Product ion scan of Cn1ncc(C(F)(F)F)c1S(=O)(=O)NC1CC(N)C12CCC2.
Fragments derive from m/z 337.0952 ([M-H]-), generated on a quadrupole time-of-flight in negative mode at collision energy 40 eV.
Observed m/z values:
STRONG, over 30%: 122.022 / 149.033
MEDIUM, 5 to 30%: 88.001 / 102.016 / 163.049 / 254.022 / 294.053 / 337.096
